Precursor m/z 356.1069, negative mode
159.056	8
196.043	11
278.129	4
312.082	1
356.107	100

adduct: [M-H]-
neutral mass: 357.1147
formula: C18H19N3O3S
precursor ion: C18H18N3O3S-
groups: amide, aniline nitrogen, nitrile, sulfonamide, benzene ring
smiles: CC(NC(=O)c1cccc(CC#N)c1)c1ccccc1NS(C)(=O)=O
instrument: Orbitrap ID-X
collision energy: NCE 20
